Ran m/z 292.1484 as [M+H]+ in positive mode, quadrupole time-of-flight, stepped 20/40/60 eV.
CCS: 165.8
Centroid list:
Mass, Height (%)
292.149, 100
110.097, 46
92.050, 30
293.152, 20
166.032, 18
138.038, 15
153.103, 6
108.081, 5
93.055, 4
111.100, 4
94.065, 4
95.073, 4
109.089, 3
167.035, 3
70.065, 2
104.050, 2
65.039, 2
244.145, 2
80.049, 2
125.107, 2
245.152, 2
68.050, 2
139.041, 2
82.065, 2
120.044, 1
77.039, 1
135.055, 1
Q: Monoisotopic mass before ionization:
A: 291.1405
Q: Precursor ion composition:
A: C15H22N3OS+
Q: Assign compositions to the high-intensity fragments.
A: 166.032 C8H8NOS+; 153.103 C8H13N2O+; 138.038 C7H8NS+; 110.097 C7H12N+; 108.081 C7H10N+; 95.073 C6H9N+; 94.065 C6H8N+; 92.050 C6H6N+
Q: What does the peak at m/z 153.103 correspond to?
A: C8H13N2O+
Q: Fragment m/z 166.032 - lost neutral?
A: C7H14N2
Q: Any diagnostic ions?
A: 70.065 = pyrrolinium (proline/pyrrolidine immonium)
Q: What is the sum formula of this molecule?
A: C15H21N3OS
Q: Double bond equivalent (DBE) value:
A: 7
Q: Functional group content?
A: amide, tertiary amine, thioether, pyridine, pyrrolidine
Q: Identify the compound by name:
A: N-(1-cyclopropylpyrrolidin-3-yl)-3-[(methylsulfanyl)methyl]pyridine-2-carboxamide
Q: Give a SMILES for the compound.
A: CSCc1cccnc1C(=O)NC1CCN(C2CC2)C1
